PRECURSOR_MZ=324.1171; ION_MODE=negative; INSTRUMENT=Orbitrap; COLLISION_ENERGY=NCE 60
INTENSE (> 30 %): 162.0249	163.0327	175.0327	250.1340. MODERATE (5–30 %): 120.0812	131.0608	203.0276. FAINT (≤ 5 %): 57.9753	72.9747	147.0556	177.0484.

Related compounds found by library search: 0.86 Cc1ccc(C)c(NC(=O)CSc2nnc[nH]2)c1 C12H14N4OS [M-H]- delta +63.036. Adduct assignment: [M-H]-. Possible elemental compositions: C10H20F5N3OS (-1.1 ppm), C18H19N3OS (-1.6 ppm), C15H17F2N3O3 (+1.8 ppm), C9H18F2N7O2P (+5.0 ppm); 22 CHNOPSFCl formulas within 5 ppm. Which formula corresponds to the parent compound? C18H19N3OS. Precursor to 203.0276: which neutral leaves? C8H11N. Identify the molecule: N-(3,4-dimethylphenyl)-2-[(5-methyl-1H-benzimidazol-2-yl)sulfanyl]acetamide. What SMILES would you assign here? Cc1ccc2nc(SCC(=O)Nc3ccc(C)c(C)c3)[nH]c2c1.
